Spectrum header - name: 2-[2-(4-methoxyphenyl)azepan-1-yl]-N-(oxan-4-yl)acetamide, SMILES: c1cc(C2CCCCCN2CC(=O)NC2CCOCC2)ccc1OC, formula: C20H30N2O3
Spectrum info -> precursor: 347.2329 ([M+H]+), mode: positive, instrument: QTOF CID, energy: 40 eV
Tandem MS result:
- strong, 30-100%: 121.065
- medium, 5-30%: 84.082 / 145.066 / 158.073 / 159.081 / 161.097 / 172.089 / 187.113 / 218.155
- weak, 0-5%: 91.055 / 102.092 / 135.081 / 144.058 / 147.081 / 175.112
